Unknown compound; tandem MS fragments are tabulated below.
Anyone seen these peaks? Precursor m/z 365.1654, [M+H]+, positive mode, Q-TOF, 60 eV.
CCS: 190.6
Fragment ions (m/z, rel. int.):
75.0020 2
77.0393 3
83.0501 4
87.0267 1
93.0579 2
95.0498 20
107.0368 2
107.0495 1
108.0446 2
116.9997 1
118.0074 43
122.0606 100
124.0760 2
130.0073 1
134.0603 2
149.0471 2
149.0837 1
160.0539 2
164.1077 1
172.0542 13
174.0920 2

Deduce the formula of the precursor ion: C17H25N4O3S+. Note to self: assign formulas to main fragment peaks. 122.0606 C7H8NO+, 118.0074 C2H4N3OS+, 95.0498 C6H7O+. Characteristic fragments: 77.0393 = phenyl. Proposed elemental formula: C17H24N4O3S. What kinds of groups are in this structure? amide, phenol, methoxy, thioether, benzene ring. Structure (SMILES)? CCCn1c(O)nnc1SC(C(=O)Nc1ccc(OC)cc1)C(C)C.
